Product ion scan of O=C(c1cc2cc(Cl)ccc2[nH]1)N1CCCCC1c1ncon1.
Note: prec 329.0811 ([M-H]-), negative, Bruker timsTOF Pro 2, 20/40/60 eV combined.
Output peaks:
329.082 100 C16H14ClN4O2-
284.060 9
283.074 4 C15H12ClN4-
274.075 7
259.064 32 C14H12ClN2O-
257.048 6
193.018 35 C9H6ClN2O-
175.007 3 C9H4ClN2-
150.012 25 C8H5ClN-
149.006 3 C8H4ClN-
69.010 83 C2HN2O-
